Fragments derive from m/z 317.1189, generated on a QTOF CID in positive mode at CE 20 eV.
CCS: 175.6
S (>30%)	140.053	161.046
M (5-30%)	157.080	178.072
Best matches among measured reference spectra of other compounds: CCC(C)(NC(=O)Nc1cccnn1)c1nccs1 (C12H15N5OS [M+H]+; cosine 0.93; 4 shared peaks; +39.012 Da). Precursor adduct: [M+H]+. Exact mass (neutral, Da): 316.1106. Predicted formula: C14H16N6OS. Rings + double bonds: 10. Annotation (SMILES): CC(C)(NC(=O)Nc1nnc2ccccn12)c1nc(C)cs1. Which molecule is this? 3-[2-(4-methyl-1,3-thiazol-2-yl)propan-2-yl]-1-{[1,2,4]triazolo[4,3-a]pyridin-3-yl}urea.
